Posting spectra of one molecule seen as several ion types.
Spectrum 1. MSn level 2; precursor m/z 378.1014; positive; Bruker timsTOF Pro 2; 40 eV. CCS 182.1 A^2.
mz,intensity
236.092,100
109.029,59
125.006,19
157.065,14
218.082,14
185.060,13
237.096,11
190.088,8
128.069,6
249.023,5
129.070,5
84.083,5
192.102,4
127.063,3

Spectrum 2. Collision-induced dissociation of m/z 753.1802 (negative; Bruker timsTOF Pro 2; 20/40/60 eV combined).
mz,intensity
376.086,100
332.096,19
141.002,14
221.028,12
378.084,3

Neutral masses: 377.0941 from 378.1014 as [M+H]+; 377.0937 from 753.1802 as [2M-H]-.
Question: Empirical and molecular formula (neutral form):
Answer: C18H19NO6S
Question: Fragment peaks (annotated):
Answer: from the [2M-H]- precursor, 376.086 C18H18NO6S-, 332.096 C17H18NO4S-, 221.028 C11H9O3S-, 141.002 C6H5O2S-
Question: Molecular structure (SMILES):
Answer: C1(C(=O)O)CCCN(C(=O)c2occc2CS(=O)(=O)c2ccccc2)C1
